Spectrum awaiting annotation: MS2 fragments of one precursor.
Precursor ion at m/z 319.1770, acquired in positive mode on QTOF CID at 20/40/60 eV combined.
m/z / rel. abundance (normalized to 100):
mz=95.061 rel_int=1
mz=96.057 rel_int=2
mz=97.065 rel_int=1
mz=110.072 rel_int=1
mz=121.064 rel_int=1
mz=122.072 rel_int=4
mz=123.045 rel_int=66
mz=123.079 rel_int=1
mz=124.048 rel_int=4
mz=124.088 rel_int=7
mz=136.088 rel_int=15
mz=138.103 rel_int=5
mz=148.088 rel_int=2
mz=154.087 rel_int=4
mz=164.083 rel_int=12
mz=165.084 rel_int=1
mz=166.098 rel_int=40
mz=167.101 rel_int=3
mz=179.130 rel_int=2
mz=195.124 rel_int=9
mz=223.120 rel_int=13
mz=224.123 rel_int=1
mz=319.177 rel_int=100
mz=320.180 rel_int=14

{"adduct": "[M+H]+", "formula": "C16H22N4O3", "smiles": "CN(CC1OCCC1c1nc(C)n[nH]1)C(=O)c1cc(C)c(C)o1"}
